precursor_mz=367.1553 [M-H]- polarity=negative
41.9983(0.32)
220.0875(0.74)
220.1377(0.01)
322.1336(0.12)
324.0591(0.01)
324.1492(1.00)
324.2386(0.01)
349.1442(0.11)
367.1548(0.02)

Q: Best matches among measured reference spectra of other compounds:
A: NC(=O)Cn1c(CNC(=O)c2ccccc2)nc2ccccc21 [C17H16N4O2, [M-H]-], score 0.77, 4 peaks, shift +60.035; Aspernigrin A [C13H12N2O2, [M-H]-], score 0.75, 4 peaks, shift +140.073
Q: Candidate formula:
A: C23H20N4O
Q: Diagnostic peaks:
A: 41.9983 = cyanate
Q: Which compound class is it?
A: Quinolines and derivatives / Quinoline carboxamides
Q: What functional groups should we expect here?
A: amide; aniline nitrogen; benzene ring; pyridine
Q: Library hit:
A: cFMS Receptor Inhibitor II
Q: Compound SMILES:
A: Cc1ccc(Nc2c(C(N)=O)cnc3cc(-c4ccncc4)ccc23)cc1C
Q: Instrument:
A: Orbitrap ID-X
Q: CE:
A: NCE 45%
